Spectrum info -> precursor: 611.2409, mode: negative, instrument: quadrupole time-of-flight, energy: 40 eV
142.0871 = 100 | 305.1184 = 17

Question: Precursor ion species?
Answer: [2M-H]-
Question: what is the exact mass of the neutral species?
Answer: 306.1249
Question: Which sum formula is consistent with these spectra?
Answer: C12H22N2O5S
Question: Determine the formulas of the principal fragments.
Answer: 142.0871 C7H12NO2-
Question: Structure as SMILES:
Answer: CC1CN(C(=O)NCC(C)S(C)(=O)=O)CCC1C(=O)O
